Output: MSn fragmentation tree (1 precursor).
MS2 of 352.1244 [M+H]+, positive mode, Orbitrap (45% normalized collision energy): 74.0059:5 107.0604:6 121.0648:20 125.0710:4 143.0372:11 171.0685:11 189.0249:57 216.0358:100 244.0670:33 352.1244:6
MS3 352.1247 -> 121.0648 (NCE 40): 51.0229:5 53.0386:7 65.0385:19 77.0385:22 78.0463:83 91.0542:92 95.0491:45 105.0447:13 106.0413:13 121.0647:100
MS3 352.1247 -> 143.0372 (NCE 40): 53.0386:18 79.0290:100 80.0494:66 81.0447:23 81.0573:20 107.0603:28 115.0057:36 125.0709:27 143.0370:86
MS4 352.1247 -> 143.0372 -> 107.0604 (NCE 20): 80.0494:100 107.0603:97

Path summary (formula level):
C17H23ClN3OS+ -(C9H14ClN3S)-> C8H9O+
formula: C17H22ClN3OS
smiles: CCN(CC)c1nc(SC)nc(Cl)c1Cc1ccc(OC)cc1
